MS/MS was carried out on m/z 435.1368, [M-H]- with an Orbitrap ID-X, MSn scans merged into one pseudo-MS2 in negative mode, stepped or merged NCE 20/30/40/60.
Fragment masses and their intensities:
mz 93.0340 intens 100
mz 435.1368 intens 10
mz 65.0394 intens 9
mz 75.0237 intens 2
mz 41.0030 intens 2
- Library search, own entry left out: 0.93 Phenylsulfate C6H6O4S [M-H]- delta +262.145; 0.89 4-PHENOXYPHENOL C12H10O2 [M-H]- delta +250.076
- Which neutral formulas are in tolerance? C18H29ClN2O6S (+1.4 ppm), C20H28F3O3PS (-1.9 ppm), C24H24N2O4S (-3.7 ppm); 123 CHNOPSFCl formulas within 5 ppm
- Chemical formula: C24H24N2O4S
- Formula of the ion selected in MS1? C24H23N2O4S-
- Which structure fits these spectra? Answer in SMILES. O=C(c1ccccc1)N1CCCc2cc(NS(=O)(=O)CCOc3ccccc3)ccc21
